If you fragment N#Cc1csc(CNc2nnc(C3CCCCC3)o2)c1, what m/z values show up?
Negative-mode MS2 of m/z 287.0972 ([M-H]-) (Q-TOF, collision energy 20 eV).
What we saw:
m_z = np.array([107.991,165.091,287.098,162.014,161.006])
relInt = np.array([100,49,48,15,3])
Collision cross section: 176.2
